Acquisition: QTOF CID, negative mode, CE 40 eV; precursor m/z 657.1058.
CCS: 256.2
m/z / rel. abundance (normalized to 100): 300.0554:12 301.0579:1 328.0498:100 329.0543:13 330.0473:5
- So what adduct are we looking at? [2M-H]-
- Formula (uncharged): C16H12ClN3O3
- Fragment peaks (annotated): 328.0498 C16H11ClN3O3-, 300.0554 C15H11ClN3O2-
- Which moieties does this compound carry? amide, benzene ring, aryl chloride
- Write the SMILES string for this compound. Clc1cccc(CNC(=O)c2ccc3[nH]c(=O)c(=O)[nH]c3c2)c1
